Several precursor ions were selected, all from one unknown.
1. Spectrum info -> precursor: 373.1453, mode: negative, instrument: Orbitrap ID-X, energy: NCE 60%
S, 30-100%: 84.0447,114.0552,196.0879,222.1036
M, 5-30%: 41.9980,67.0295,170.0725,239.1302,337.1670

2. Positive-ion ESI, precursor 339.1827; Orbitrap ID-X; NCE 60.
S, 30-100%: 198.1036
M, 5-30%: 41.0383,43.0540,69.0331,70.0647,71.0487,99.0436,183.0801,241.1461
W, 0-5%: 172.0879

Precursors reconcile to 338.1759 from 373.1453 as [M+Cl]-, 338.1754 from 339.1827 as [M+H]+.
Formula:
C16H23FN4O3
Major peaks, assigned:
from the [M+H]+ precursor, 241.1461 C11H18FN4O+; 198.1036 C9H13FN3O+; 71.0487 C4H7O+; 43.0540 C3H7+; 41.0383 C3H5+
What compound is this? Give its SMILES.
CC(C)c1nc(N2CCN(C(=O)C3CCOC3)CC2)[nH]c(=O)c1F
